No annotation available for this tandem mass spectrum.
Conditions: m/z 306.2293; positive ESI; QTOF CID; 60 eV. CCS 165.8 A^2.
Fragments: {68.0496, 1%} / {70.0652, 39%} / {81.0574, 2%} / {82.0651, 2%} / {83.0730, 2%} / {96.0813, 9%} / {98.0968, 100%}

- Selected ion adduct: [M+H]+
- Proposed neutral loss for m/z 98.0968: C10H16N4O
- Formula: C16H27N5O
- Structure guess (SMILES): c1cnc(C(=O)N2CCN(C3CCCN(C)C3)CC2)n1CC
- Title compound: 1-(1-ethyl-1H-imidazole-2-carbonyl)-4-(1-methylpiperidin-3-yl)piperazine
